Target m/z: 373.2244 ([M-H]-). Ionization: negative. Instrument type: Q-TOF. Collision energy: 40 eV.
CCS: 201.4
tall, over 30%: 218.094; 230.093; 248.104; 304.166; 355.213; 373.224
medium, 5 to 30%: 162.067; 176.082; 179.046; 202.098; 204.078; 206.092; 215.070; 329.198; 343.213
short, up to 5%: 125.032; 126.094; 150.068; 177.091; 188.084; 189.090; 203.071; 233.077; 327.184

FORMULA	C20H30N4O3
SMILES	c1(C)nc(N2CCOCC2)[nH]c(=O)c1CCC(=O)N(C1CC1)C(C)C1CC1
